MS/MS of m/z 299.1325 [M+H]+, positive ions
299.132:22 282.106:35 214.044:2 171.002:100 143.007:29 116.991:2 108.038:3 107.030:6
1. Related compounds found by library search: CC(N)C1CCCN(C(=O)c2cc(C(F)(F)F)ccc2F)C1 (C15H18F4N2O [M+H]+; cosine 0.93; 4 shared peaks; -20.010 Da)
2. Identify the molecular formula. C15H20ClFN2O
3. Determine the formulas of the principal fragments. 282.106 C15H18ClFNO+, 171.002 C8H5ClFO+, 143.007 C7H5ClF+, 108.038 C7H5F+, 107.030 C7H4F+
4. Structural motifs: amide; primary amine; benzene ring; piperidine; aryl fluoride; aryl chloride
5. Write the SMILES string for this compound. Cc1cc(C(=O)N2CCCC(C(C)N)C2)c(Cl)cc1F
6. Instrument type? Bruker timsTOF Pro 2
7. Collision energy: stepped 20/40/60 eV
8. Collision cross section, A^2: 167.3
